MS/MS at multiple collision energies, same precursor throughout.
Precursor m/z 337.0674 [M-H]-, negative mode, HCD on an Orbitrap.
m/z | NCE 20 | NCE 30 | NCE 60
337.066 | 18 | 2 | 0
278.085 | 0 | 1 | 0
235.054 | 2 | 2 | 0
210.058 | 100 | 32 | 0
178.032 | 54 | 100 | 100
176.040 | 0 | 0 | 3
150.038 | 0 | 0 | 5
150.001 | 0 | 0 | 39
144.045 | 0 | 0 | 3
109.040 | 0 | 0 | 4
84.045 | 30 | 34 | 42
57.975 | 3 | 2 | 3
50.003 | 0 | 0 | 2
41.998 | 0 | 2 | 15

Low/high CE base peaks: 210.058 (C10H12NO2S-) / 178.032 (C9H8NOS-).
Which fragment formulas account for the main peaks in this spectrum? 210.058 C10H12NO2S-, 178.032 C9H8NOS-, 150.001 C7H4NOS-, 84.045 C4H6NO-, 41.998 CNO-
What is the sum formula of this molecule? C15H18N2O3S2
Canonical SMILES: S=C(NC(=O)C1CC1)Nc1sc2c(c1C(=O)OC)CCCC2
